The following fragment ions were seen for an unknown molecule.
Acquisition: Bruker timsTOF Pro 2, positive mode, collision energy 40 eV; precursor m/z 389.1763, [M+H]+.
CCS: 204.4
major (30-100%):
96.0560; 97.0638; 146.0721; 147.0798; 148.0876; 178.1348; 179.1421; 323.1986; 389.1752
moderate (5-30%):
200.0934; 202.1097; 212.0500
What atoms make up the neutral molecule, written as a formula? C18H24N6O2S
Propose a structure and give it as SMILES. Cc1nn(C)c2ncc(S(=O)(=O)Nc3cc(CC4CCCCC4)n[nH]3)cc12
